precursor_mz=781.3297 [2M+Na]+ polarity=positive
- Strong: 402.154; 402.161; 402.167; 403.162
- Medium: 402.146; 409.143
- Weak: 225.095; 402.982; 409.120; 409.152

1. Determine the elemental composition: C22H22FN3O2
2. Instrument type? Bruker timsTOF Pro 2
3. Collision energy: 40 eV
4. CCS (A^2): 260.6
